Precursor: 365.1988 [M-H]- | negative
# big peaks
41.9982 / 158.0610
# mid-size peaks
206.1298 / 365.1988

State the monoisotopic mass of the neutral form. 366.2056. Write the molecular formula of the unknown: C21H26N4O2. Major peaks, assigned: 206.1298 C11H16N3O-; 158.0610 C10H8NO-; 41.9982 CNO-. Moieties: amide, lactam, benzene ring, pyrazole. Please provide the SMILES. Cn1cc(C(=O)NCCC2C(=O)Nc3ccccc32)c(C2CCCCC2)n1. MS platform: Orbitrap ID-X. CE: 45% (normalized).
